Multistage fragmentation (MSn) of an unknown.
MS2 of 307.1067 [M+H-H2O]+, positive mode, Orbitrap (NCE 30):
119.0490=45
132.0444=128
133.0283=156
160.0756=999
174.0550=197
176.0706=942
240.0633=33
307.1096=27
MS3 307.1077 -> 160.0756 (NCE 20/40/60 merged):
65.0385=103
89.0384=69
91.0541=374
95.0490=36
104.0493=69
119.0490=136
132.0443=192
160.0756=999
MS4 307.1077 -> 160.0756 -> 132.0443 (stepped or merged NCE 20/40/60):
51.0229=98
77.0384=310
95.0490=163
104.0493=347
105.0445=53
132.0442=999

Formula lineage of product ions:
C18H15N2O3+ -(C8H5NO2)-> C10H10NO+ -(C2H4)-> C8H6NO+
1. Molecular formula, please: C18H16N2O4
2. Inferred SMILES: O=C1c2ccccc2C(O)N1CCN1C(=O)c2ccccc2C1O
3. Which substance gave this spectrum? 2,2'-ethane-1,2-diylbis(3-hydroxy-2,3-dihydro-1H-isoindol-1-one)
